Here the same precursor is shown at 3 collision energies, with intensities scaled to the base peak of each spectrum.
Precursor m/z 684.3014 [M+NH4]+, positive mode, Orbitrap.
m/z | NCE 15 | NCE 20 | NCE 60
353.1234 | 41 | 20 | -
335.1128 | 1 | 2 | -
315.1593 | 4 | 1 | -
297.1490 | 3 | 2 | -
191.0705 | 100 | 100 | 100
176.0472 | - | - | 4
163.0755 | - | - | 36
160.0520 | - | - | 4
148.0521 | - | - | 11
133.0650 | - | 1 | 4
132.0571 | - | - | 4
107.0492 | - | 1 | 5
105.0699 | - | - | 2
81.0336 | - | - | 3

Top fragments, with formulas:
353.1234 C17H21O8+; 191.0705 C11H11O3+; 163.0755 C10H11O2+; 148.0521 C9H8O2+
Molecular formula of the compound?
C36H42O12
Deduced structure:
COc1ccc(C=CC(=O)OCC2OC(OC(CCc3ccc(O)cc3)CC(=O)CCc3ccc(O)cc3)C(O)C(O)C2O)cc1OC
